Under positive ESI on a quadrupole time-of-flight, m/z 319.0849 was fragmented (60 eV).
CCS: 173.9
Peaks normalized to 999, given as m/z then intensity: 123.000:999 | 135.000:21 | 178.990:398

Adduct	[M+H]+
Candidate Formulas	C16H15ClN2O3 (+1.6 ppm), C10H16ClN6O2P (+4.8 ppm), C19H11FN2O2 (-8.9 ppm); 75 CHNOPSFCl formulas within 10 ppm
Formula	C16H15ClN2O3
Fragments	178.990 C9H4ClO2+, 123.000 C7H4Cl+
Groups	amide, lactam, benzene ring, pyrrolidine, furan, aryl chloride
Smiles	o1c(C(=O)N2CCC3(CCC(=O)N3)C2)c(Cl)c2ccccc12
Name	7-(3-chloro-1-benzofuran-2-carbonyl)-1,7-diazaspiro[4.4]nonan-2-one
